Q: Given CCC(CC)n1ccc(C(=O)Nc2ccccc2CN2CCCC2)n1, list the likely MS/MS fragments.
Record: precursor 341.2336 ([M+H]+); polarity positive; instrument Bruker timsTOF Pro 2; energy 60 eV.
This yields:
Ion m/z = 77.039,81.045,95.025,104.050,106.066,132.045,172.088,200.082
int = 72,877,883,90,211,1000,32,84
CCS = 188.5
